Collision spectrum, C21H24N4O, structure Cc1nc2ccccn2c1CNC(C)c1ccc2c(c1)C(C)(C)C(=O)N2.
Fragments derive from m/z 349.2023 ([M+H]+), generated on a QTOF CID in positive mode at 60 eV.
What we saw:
- DOMINANT [> 30 %]: 133.0762 [C8H9N2+]
- INTERMEDIATE [5–30 %]: 78.0339,118.0524 [C7H6N2+],132.0686 [C8H8N2+],145.0766 [C9H9N2+],160.0879 [C9H10N3+],160.1127 [C11H14N+],188.1073 [C12H14NO+]
- MINOR [≤ 5 %]: 119.0599 [C7H7N2+],120.0812 [C8H10N+],131.0614 [C8H7N2+]
Ion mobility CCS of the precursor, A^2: 183.1
